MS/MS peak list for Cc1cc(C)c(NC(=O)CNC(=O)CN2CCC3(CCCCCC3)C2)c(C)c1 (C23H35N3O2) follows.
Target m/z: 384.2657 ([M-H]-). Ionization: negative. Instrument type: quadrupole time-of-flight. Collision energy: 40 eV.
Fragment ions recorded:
abundant (30-100%) at m/z 191.1192 [C11H15N2O-].
less abundant (5-30%) at m/z 134.0976 [C9H12N-], 173.1091 [C11H13N2-].
low abundance (0-5%) at m/z 249.1605 [C14H21N2O2-], 384.2662 [C23H34N3O2-].
